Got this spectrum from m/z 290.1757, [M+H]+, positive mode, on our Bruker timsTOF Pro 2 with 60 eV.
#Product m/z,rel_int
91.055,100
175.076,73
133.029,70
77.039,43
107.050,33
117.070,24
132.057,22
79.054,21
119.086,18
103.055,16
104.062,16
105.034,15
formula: C17H23NO3
smiles: CC1(C)Cc2cc(C(=O)NC3CCC(CO)C3)ccc2O1
